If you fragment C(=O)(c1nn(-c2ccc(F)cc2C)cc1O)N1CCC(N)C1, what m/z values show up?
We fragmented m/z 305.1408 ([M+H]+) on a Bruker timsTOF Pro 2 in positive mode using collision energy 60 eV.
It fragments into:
#MZ;RelativeIntensity
70.0653;170
83.0294;92
87.0918;58
108.0373;24
109.0453;999
116.0501;58
134.0403;30
135.0484;234
136.0562;699
146.0408;46
164.0511;51
219.0570;166
